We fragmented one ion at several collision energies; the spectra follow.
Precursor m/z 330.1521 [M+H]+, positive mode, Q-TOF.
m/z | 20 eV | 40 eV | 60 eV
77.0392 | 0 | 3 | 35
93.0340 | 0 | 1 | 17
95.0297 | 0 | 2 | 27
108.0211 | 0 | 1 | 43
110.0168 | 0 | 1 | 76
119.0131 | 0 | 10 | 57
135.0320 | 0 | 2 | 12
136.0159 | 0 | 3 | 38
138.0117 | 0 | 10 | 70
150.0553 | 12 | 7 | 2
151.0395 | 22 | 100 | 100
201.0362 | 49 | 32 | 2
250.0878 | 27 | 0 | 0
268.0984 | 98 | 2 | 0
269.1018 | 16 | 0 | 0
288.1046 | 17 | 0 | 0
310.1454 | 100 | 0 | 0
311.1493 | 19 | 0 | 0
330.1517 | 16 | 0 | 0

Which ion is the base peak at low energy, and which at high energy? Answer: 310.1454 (C16H21FNO4+) and 151.0395 (C8H7O3+), respectively.
{"fragments": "310.1454 C16H21FNO4+; 288.1046 C13H16F2NO4+; 268.0984 C13H15FNO4+; 250.0878 C13H13FNO3+; 201.0362 C9H7F2O3+; 151.0395 C8H7O3+; 150.0553 C8H8NO2+; 138.0117 C7H3FO2+", "formula": "C16H21F2NO4", "smiles": "COc1cccc(C(=O)NC2CC(OC(C)C)C2)c1OC(F)F"}
